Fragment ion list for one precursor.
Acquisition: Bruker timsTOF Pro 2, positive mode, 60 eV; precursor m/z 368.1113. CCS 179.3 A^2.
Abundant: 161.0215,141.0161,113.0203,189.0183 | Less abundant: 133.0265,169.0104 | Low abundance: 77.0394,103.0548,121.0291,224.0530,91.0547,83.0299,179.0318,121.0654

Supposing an [M+H]+ ion, M works out to 368.1113 - 1.0073 = 367.1040 Da.
We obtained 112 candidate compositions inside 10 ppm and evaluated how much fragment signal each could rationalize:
C13H14FN7O5 -0.1 ppm, 100%
C18H16F3NO4 +2.4 ppm, 100%
C14H18FN7S2 -2.4 ppm, 100%
Fragment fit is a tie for C18H16F3NO4 and C13H14FN7O5. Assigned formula C18H16F3NO4 (+2.4 ppm, RDBE 10).
Product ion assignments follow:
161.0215 C7H4F3O+, loss of C11H13NO3
133.0265 C6H4F3+, loss of C12H13NO4
113.0203 C6H3F2+, loss of C12H14FNO4
91.0547 C7H7+, loss of C11H10F3NO4
Substructure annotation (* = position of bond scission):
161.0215 *c1cc(O)ccc1C(F)(F)F
Best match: CN(CC1COc2ccccc2O1)C(=O)c1cc(O)ccc1C(F)(F)F [C18H16F3NO4]
